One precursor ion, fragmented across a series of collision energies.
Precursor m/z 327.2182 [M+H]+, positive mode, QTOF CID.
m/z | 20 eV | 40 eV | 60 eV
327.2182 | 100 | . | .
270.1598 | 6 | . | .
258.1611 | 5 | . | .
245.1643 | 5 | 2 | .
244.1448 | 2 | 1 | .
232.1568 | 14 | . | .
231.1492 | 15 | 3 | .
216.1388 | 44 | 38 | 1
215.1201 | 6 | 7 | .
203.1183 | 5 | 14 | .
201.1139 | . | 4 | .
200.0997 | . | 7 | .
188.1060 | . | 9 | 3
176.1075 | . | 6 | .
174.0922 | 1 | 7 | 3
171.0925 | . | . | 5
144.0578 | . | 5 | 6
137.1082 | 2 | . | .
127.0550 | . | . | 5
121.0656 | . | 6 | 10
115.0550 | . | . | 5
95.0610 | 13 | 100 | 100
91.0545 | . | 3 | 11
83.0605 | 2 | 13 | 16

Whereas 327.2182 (C19H27N4O+) is the most intense fragment under gentle conditions, 95.0610 (C5H7N2+) prevails under harsh ones.
Q: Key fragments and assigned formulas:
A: 232.1568 C14H20N2O+, 231.1492 C14H19N2O+, 216.1388 C14H18NO+, 203.1183 C12H15N2O+, 121.0656 C8H9O+, 95.0610 C5H7N2+, 91.0545 C7H7+, 83.0605 C4H7N2+
Q: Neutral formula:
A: C19H26N4O
Q: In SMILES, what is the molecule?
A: COc1cccc(C2C(NCc3nccn3C)CCN2C2CC2)c1
